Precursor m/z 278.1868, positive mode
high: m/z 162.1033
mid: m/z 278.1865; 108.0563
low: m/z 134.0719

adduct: [M+H]+
candidate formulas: C15H23N3O2 (+1.8 ppm), C13H28NO3P (-4.2 ppm), C14H28ClNO2 (-4.8 ppm), C8H20FN9O (+7.4 ppm); 7 CHNOPSFCl formulas within 10 ppm
formula: C15H23N3O2
groups: piperidine, pyrimidine
smiles: c1cnc(N2CCC(OCC3CCCCO3)CC2)nc1
instrument: Bruker timsTOF Pro 2
collision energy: 20 eV
ccs: 159.3
